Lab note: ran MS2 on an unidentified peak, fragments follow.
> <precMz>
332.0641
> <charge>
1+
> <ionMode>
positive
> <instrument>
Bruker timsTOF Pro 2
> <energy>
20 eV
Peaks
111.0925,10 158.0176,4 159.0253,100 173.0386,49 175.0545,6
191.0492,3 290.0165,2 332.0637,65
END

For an [M+H]+ ion, the uncharged species has mass 332.0641 - 1.0073 = 331.0568 Da.
Mass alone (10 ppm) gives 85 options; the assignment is C13H15ClFN3O2S, error +3.2 ppm, RDBE 7.
Consistent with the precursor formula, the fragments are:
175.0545 C6H11N2O2S+, loss of C7H5ClFN
173.0386 C6H9N2O2S+, loss of C7H7ClFN
111.0925 C6H11N2+, loss of C7H5ClFNO2S
For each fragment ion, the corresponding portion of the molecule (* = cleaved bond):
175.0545 *S(=O)(=O)c1cn(C(C)C)cn1
173.0386 *S(=O)(=O)c1cn(C(C)C)cn1
111.0925 *c1cn(C(C)C)cn1
With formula C13H15ClFN3O2S, the structure that explains the spectrum is CC(C)n1cnc(S(=O)(=O)N(C)c2ccc(F)c(Cl)c2)c1.
A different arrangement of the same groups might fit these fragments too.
